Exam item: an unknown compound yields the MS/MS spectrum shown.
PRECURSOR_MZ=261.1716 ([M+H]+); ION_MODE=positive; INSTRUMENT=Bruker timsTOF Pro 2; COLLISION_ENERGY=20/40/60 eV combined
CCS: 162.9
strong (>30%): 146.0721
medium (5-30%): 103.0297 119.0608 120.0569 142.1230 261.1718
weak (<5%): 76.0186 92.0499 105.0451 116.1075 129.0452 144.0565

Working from [M+H]+: M = 261.1716 - 1.0073 = 260.1643 Da.
Formula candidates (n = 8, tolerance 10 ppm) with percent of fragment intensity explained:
C11H21FN4O2 -2.0 ppm, 9%
C14H20N4O +2.4 ppm, 96%
C12H25N2O2P -4.0 ppm, 5%
C13H25ClN2O -4.7 ppm, 5%
Formula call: C14H20N4O | +2.4 ppm | RDBE 7
Annotated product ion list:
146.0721 C8H8N3+, loss of C6H13NO
142.1230 C8H16NO+, loss of C6H5N3
120.0569 C6H6N3+, loss of C8H15NO
119.0608 C7H7N2+, loss of C7H14N2O
103.0297 C6H3N2+, loss of C8H18N2O
In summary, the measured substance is N#Cc1ccc(NCCN2CCC(CO)CC2)nc1, of composition C14H20N4O.
Isomers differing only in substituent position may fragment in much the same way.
